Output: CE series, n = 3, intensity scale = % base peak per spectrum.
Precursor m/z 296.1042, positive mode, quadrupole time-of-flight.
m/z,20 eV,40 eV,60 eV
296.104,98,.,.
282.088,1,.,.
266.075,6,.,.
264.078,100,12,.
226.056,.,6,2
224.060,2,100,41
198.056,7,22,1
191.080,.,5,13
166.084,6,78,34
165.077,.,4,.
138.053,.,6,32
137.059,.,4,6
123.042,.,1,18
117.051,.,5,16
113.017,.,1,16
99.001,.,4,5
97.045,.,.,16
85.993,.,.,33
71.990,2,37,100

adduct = [M+H]+
fragments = 264.078 C10H13F3N3S+, 166.084 C7H11F3N+, 138.053 C5H7F3N+, 123.042 C5H6F3+, 117.051 C6H7F2+, 113.017 C4H5N2S+, 97.045 C6H6F+, 85.993 C2H2N2S+
formula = C11H16F3N3OS
name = 1-[3-(methoxymethyl)-1,2,4-thiadiazol-5-yl]-3-(2,2,2-trifluoroethyl)piperidine
smiles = COCc1nsc(N2CCCC(CC(F)(F)F)C2)n1
